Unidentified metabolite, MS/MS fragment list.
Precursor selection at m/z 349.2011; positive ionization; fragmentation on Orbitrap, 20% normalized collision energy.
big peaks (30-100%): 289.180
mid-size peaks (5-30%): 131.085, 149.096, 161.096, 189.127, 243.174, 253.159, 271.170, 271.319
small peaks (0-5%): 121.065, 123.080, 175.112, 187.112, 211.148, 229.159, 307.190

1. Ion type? [M+H]+
2. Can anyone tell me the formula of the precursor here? C20H29O5+
3. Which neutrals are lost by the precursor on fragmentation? C2H4O2 (acetic acid) to 289.180
4. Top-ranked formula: C20H28O5
5. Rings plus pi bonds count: 7
6. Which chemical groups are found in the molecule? ester; lactone; ketone
7. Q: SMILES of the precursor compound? CCC=CCC1C(=O)C=CC1(CCCCC1CCC(=O)O1)OC(C)=O
